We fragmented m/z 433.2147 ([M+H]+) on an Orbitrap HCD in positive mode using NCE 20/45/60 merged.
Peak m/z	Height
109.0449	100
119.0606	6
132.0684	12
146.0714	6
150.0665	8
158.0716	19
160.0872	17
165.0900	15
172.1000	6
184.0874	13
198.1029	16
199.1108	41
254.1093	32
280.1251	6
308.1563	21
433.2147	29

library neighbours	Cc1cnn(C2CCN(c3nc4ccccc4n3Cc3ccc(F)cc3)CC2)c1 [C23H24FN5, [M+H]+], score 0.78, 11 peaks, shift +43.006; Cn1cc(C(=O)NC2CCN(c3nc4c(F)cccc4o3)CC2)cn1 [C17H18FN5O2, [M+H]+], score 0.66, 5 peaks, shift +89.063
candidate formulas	C24H25FN6O (+0.1 ppm), C22H35F2O2PS (+2.5 ppm), C31H28O2 (-3.5 ppm), C20H34Cl2N4O2 (+3.6 ppm); 68 CHNOPSFCl formulas within 5 ppm
formula	C24H25FN6O
class	Benzimidazoles
smiles	CN(c1nccc(=O)[nH]1)C1CCN(c2nc3ccccc3n2Cc2ccc(F)cc2)CC1
name	Mizolastine
